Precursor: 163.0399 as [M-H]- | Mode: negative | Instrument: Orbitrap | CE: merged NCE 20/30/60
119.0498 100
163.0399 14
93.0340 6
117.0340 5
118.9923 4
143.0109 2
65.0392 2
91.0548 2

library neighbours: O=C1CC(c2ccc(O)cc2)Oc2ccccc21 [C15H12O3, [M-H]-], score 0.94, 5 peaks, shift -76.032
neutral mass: 164.0473
formula: C9H8O3
precursor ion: C9H7O3-
fragments: 119.0498 C8H7O-; 117.0340 C8H5O-; 93.0340 C6H5O-
smiles: O=C(O)C1Cc2ccccc2O1
